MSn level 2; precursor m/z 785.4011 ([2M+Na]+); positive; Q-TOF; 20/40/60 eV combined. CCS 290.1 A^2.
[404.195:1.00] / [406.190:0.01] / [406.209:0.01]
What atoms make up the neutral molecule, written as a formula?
C22H27N3O3
Fragmentation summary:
404.195 C22H27N3NaO3+
